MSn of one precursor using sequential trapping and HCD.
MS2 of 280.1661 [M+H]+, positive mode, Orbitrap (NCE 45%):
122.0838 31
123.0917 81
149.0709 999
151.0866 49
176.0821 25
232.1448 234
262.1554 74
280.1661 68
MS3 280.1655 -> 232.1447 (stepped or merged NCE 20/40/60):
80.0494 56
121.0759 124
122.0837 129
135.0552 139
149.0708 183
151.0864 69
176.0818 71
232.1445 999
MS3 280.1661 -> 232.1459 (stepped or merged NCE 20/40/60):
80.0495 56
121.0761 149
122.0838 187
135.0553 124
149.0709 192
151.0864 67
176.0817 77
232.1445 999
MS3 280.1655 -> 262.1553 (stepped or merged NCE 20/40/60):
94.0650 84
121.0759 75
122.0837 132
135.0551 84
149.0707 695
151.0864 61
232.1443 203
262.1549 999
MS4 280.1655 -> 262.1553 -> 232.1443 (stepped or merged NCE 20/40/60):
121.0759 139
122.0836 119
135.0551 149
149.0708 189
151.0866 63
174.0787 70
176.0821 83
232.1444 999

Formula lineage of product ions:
C14H22N3O3+ -(CH4O2)-> C13H18N3O+
C14H22N3O3+ -(CH4O2)-> C13H18N3O+
C14H22N3O3+ -(H2O)-> C14H20N3O2+ -(CH2O)-> C13H18N3O+
formula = C14H21N3O3
smiles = CN(C)c1ccc(C(=O)NCC2(O)CCOCC2)cn1
